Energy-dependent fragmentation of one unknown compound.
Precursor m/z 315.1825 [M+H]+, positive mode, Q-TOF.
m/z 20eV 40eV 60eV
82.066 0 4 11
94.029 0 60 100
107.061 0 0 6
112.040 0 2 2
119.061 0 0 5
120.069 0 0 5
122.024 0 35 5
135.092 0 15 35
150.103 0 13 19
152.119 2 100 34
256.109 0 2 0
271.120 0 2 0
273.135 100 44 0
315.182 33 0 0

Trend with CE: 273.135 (C14H17N4O2+) dominant early, 94.029 (C5H4NO+) dominant late.
1. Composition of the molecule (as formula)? C17H22N4O2
2. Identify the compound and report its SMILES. O=C(c1cccc(OC(C)C)n1)N1CCC(c2ncc[nH]2)CC1
